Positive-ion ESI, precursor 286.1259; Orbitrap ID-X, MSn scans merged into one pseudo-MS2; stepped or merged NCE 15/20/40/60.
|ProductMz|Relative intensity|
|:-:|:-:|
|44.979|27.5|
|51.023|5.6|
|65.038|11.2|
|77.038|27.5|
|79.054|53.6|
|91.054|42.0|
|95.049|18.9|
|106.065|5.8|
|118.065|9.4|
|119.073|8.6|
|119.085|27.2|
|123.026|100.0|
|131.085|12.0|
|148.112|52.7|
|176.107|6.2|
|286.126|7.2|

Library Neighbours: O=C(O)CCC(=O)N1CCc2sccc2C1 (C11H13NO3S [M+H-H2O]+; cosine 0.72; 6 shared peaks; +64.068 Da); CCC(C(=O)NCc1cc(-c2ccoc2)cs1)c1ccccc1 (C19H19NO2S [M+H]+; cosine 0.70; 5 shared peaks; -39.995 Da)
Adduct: [M+H-H2O]+
Formula: C17H21NO2S
Fragments: 148.112 C10H14N+, 123.026 C7H7S+, 79.054 C6H7+
Smiles: C(CC(O)c1cccs1)NC(=O)C(CC)c1ccccc1
